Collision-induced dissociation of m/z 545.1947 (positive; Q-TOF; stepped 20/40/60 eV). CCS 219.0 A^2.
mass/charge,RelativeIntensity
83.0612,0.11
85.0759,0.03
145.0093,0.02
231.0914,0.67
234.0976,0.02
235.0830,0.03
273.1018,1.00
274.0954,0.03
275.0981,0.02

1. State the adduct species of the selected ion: [2M+H]+
2. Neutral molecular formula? C10H16N4O3S
3. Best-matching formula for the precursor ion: C20H33N8O6S2+
4. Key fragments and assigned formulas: 273.1018 C10H17N4O3S+, 85.0759 C4H9N2+, 83.0612 C4H7N2+
5. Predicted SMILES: C1CN(C(C)=O)CCN1S(=O)(=O)c1cn[nH]c1C
